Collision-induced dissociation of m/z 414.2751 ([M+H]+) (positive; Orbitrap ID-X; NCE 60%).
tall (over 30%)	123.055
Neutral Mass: 413.2678
Candidate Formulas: C24H35N3O3 (0.0 ppm), C16H39N5O5S (+1.5 ppm), C14H36FN9O2S (-4.5 ppm); 23 CHNOPSFCl formulas within 5 ppm
Formula: C24H35N3O3
Groups: amide, benzene ring, pyrazole
Smiles: CCOc1ccc(C2(CNC(=O)c3c(C)nn(C(C)(C)C)c3C)CCOCC2)cc1
